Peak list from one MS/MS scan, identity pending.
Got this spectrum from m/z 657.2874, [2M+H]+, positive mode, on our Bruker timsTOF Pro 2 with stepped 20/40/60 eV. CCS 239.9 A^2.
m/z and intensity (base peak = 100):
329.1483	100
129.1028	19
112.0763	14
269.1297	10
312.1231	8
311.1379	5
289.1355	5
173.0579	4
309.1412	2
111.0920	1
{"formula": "C16H19F3N2O2", "groups": "amide, lactam, benzene ring, trifluoromethyl", "smiles": "CC1NC(=O)CCC1NC(=O)CCc1ccccc1C(F)(F)F"}
